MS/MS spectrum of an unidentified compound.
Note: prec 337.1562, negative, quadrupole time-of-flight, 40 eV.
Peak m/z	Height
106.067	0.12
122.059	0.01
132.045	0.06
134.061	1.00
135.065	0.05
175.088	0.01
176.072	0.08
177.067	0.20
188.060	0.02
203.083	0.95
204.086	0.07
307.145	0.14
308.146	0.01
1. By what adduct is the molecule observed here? [M-H]-
2. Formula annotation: C20H22N2O3
3. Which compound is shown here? 6-cyclopropyl-2-oxo-N-[(1r,3r)-3-(hydroxymethyl)-3-phenylcyclobutyl]-1,2-dihydropyridine-4-carboxamide
4. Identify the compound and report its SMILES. O=C(NC1CC(CO)(c2ccccc2)C1)c1cc(C2CC2)[nH]c(=O)c1
